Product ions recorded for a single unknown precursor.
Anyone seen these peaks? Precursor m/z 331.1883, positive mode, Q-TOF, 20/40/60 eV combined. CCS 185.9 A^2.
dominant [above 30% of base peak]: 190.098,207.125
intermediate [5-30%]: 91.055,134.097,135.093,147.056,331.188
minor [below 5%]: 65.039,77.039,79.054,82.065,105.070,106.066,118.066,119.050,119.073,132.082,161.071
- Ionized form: [M+H]+
- Write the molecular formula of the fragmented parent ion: C16H23N6O2+
- Interpreted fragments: 207.125 C10H15N4O+, 190.098 C10H12N3O+, 147.056 C8H7N2O+, 135.093 C8H11N2+
- Identify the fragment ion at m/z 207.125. C10H15N4O+
- Precursor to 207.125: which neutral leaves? C6H8N2O
- Write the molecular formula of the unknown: C16H22N6O2
- Predicted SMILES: NC(=O)c1cc(C2CCCN(Cc3nnc(C4CCC4)o3)C2)n[nH]1
